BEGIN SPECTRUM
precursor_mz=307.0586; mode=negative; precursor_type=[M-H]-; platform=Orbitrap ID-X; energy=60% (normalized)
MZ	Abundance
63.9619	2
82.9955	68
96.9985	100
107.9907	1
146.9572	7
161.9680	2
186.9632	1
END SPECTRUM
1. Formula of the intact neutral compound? C14H16N2O2S2
2. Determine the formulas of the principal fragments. 82.9955 C4H3S-
3. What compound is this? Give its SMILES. CCCN=C(NS(=O)(=O)c1cccs1)c1ccccc1
